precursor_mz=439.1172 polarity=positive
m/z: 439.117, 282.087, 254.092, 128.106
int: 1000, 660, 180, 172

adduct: [M+H]+
neutral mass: 438.1095
candidate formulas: C22H19ClN4O4 (+1.0 ppm), C16H26ClF3O6S (+1.9 ppm), C9H20F6N6O5S (-4.8 ppm); 142 CHNOPSFCl formulas within 5 ppm
formula: C22H19ClN4O4
fragments: 282.087 C15H12N3O3+; 254.092 C14H12N3O2+
smiles: COc1ccc(-c2cc3c(=O)n(CC(=O)Nc4cc(Cl)ccc4OC)ccn3n2)cc1
instrument: Orbitrap ID-X
collision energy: 20% (normalized)
